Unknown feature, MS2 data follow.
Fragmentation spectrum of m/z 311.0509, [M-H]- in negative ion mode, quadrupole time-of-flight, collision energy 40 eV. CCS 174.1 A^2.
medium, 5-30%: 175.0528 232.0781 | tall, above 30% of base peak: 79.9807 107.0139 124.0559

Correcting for [M-H]-, the parent compound comes out at 311.0509 + 1.0073 = 312.0582 Da.
79 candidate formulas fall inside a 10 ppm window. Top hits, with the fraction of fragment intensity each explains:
C13H13FN2O4S +0.5 ppm, 100%
C14H17O4PS -1.1 ppm, 100%
C12H11F2N4O2P -1.9 ppm, 100%
C11H15F2O6P +2.4 ppm, 100%
Coverage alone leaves C13H13FN2O4S and C14H17O4PS tied. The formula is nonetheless C13H13FN2O4S (+0.5 ppm, RDBE 8).
So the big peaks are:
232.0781 C13H11FNO2-, loss of HNO2S
124.0559 C7H7FN-, loss of C6H5NO4S
107.0139 C6H3O2-, loss of C7H9FN2O2S
79.9807 H2NO2S-, loss of C13H10FNO2
For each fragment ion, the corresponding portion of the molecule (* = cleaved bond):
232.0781 *c1cc(C(=O)N(C)c2ccc(F)cc2)oc1C
124.0559 *N(C)c1ccc(F)cc1
107.0139 *C(=O)c1cc(*)c(C)o1
79.9807 *S(N)(=O)=O
Best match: N-(4-fluorophenyl)-N,5-dimethyl-4-sulfamoylfuran-2-carboxamide (C13H13FN2O4S), SMILES Cc1oc(C(=O)N(C)c2ccc(F)cc2)cc1S(N)(=O)=O
